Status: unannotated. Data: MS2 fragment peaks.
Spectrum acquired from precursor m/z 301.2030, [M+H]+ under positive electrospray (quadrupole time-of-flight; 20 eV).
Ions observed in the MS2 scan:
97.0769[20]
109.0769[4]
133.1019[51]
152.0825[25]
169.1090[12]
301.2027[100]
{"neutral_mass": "300.1950", "precursor_ion": "C17H25N4O+", "fragments": "169.1090 C7H13N4O+, 152.0825 C7H10N3O+, 133.1019 C10H13+, 109.0769 C6H9N2+, 97.0769 C5H9N2+", "formula": "C17H24N4O", "rdbe": "8", "groups": "urea, benzene ring, pyrazole", "smiles": "Cc1cc(CNC(=O)NC(C)c2cccc(C)c2C)n(C)n1"}
